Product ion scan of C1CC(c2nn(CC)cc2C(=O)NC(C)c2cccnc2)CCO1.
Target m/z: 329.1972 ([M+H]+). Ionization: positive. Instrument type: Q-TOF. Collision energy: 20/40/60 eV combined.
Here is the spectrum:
* mz = 77.0395 | int = 4.5
* mz = 78.0349 | int = 5.6
* mz = 79.0548 | int = 3.1
* mz = 106.0659 | int = 47.5
* mz = 109.0771 | int = 3.4
* mz = 133.0768 | int = 10.3
* mz = 135.0926 | int = 4.6
* mz = 151.1240 | int = 6.1
* mz = 161.1083 | int = 26.8
* mz = 163.0877 | int = 9.0
* mz = 163.1242 | int = 4.6
* mz = 177.1036 | int = 5.9
* mz = 179.1190 | int = 12.6
* mz = 189.1031 | int = 10.0
* mz = 206.1303 | int = 6.1
* mz = 207.1144 | int = 100.0
* mz = 329.1981 | int = 66.3
Collision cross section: 178.9
